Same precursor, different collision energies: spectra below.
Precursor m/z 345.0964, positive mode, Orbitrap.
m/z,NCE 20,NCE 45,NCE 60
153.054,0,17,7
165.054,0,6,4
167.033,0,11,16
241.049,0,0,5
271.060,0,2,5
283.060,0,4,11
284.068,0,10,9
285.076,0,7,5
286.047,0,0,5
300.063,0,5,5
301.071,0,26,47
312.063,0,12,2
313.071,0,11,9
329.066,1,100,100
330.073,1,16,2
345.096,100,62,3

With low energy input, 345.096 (C18H17O7+) is the prominent product ion; with high energy input, 329.066 (C17H13O7+) is.
- By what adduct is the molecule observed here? [M+H]+
- Main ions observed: 330.073 C17H14O7+; 329.066 C17H13O7+; 313.071 C17H13O6+; 312.063 C17H12O6+; 301.071 C16H13O6+; 284.068 C16H12O5+; 283.060 C16H11O5+; 167.033 C8H7O4+
- Which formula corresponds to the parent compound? C18H16O7
- Best-matching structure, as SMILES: c1cc(-c2oc3cc(OC)cc(O)c3c(=O)c2O)cc(OC)c1OC
- Exam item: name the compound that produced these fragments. Quercetin 3',4',7-trimethyl ether
